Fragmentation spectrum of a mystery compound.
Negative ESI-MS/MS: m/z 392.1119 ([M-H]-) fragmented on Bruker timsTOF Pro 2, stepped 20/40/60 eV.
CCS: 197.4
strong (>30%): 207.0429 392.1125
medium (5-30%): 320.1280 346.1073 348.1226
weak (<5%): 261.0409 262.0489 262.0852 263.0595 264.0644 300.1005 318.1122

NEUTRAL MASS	393.1188
FRAGMENTS	348.1226 C19H17F3NO2-; 346.1073 C19H15F3NO2-; 320.1280 C18H17F3NO-; 264.0644 C14H9F3NO-; 207.0429 C12H6F3-
FORMULA	C20H18F3NO4
SMILES	O=C(O)CN(C(=O)c1ccc(-c2cc(F)c(F)c(F)c2)cc1)C1CCOCC1
